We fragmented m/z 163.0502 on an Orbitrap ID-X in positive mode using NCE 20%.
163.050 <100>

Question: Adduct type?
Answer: [M+H]+
Question: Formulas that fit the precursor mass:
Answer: C8H6N2O2 (0.0 ppm)
Question: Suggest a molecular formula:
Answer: C8H6N2O2
